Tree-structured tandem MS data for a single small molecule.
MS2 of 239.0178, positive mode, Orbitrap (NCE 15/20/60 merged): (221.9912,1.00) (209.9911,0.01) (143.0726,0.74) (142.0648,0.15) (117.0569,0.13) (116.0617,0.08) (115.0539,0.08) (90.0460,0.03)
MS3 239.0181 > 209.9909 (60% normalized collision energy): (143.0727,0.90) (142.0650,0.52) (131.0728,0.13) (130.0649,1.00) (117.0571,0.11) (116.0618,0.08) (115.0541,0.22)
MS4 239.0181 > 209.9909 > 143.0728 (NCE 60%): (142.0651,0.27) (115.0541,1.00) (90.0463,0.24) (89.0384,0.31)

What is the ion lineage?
C10H12BrN2+ -(CH3N)-> C9H9BrN+
ADDUCT: [M+H]+
FORMULA: C10H11BrN2
CLASS: Indoles and derivatives
NP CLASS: Alkaloids; Tryptophan alkaloids
NAME: 2-(6-bromo-1H-indol-3-yl)ethanamine
SMILES: NCCc1c[nH]c2cc(Br)ccc12
MAIN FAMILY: Didemnidae
